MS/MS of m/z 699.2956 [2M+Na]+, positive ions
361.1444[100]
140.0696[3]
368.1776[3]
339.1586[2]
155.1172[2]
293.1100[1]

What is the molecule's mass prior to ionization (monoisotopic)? 338.1543. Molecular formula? C19H19FN4O. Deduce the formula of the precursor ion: C38H38F2N8NaO2+. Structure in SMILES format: O=C(Cc1cn2ccccc2n1)N1CCNCC1c1cccc(F)c1. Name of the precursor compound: 1-[2-(3-fluorophenyl)piperazin-1-yl]-2-{imidazo[1,2-a]pyridin-2-yl}ethan-1-one. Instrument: Bruker timsTOF Pro 2. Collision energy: 20/40/60 eV combined. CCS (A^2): 252.8.
